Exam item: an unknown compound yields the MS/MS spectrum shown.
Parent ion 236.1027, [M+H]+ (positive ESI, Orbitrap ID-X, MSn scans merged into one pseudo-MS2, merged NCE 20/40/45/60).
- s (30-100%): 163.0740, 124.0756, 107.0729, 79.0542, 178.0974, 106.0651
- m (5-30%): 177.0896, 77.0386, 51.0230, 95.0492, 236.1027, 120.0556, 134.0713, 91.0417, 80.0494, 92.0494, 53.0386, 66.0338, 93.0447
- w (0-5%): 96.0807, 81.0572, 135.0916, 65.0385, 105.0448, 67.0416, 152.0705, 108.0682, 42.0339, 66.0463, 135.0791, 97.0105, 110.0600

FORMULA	C11H13N3O3
SMILES	Cc1cc(C)c2c(OCC(=O)O)nn(C)c2n1
